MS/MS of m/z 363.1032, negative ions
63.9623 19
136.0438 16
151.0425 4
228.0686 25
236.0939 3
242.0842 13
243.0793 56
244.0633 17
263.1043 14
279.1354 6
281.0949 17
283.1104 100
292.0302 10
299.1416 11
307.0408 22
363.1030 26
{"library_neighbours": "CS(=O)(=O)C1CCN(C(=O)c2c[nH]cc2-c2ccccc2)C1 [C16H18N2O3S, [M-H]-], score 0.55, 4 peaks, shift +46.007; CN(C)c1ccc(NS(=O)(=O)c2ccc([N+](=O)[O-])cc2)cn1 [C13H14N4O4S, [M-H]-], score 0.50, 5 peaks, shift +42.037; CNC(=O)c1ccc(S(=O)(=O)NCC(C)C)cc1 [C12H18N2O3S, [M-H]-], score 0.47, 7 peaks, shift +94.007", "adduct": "[M-H]-", "candidate_formulas": "C16H18FN4O3P (+1.2 ppm), C12H23F2O8P (+1.7 ppm), C11H22F2N2O7S (-3.0 ppm), C15H17FN6O2S (-3.6 ppm), C16H22ClFO6 (+4.3 ppm); 62 CHNOPSFCl formulas within 5 ppm", "formula": "C15H17FN6O2S", "precursor_ion": "C15H16FN6O2S-", "fragments": "228.0686 C11H7FN5-; 151.0425 C6H4FN4-; 136.0438 C4H10NO2S-; 63.9623 O2S-", "class": "Organoheterocyclic compounds > Pyridines and derivatives > Bipyridines and oligopyridines", "smiles": "CC(C)(C)NS(=O)(=O)c1cncc(-c2cc(F)c3nc(N)nn3c2)c1", "instrument": "Orbitrap ID-X", "collision_energy": "45% (normalized)"}
